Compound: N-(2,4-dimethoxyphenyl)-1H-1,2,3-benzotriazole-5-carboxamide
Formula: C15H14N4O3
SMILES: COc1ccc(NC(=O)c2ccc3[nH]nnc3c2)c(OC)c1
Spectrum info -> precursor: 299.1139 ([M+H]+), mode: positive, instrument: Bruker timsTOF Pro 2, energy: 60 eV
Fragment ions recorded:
<5%: 62.0149 / 93.0570 [C6H7N+] / 108.0447 [C6H6NO+] / 110.0617 [C6H8NO+]. 5-30%: 63.0228 / 124.0399 / 146.0351 [C7H4N3O+]. >30%: 90.0338 [C6H4N+] / 118.0291 [C7H4NO+].
CCS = 170.7
